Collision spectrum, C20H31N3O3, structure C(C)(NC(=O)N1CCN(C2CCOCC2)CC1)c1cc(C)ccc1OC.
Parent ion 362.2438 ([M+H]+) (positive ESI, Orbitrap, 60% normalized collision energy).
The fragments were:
Strong, 30-100%: m/z 149.0957 [C10H13O+], 171.1490 [C9H19N2O+], 99.0913 [C5H11N2+], 87.0913 [C4H11N2+], 119.0852 [C9H11+], 91.0539 [C7H7+], 117.0696 [C9H9+], 67.0539 [C5H7+]
Medium, 5-30%: m/z 176.1068 [C11H14NO+], 134.0724, 57.0696 [C4H9+], 44.0493 [C2H6N+], 56.0492 [C3H6N+], 43.0177 [C2H3O+], 70.0647 [C4H8N+], 55.0540 [C4H7+], 85.0644 [C5H9O+]
